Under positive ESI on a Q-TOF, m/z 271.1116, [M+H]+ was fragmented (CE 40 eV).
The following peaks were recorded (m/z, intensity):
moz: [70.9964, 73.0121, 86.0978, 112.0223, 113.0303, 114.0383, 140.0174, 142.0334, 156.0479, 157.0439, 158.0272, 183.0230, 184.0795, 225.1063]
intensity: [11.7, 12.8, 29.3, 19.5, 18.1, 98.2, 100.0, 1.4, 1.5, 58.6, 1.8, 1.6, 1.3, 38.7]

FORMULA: C12H18N2O3S
SMILES: OC(=O)C(C)(NC(=O)c1sc(C)nc1C)C(C)C
